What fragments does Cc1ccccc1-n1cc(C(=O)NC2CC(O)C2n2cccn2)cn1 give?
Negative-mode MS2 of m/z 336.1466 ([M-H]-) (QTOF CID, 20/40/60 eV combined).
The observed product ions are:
mid, 5–30 %: 226.099 [C13H12N3O-],210.068 [C12H8N3O-],200.083 [C11H10N3O-],173.072 [C10H9N2O-],135.057 [C7H7N2O-],130.067. high, > 30 %: 318.136 [C18H16N5O-],157.078 [C10H9N2-].
Collision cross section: 186.2
